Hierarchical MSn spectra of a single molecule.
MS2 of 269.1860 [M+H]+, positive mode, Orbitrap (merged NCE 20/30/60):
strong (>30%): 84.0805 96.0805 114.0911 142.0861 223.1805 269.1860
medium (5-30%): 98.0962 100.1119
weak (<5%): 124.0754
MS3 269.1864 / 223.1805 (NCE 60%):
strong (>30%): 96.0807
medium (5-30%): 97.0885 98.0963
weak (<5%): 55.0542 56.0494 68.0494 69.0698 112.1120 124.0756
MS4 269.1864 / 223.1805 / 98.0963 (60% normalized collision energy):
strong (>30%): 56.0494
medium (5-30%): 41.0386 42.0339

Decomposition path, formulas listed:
C14H25N2O3+, minus CH2O2 gives C13H23N2O+, minus C7H11NO gives C6H12N+
1. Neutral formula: C14H24N2O3
2. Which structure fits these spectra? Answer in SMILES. CC1CCN(C(=O)CN2CCCC2(C)C(=O)O)CC1
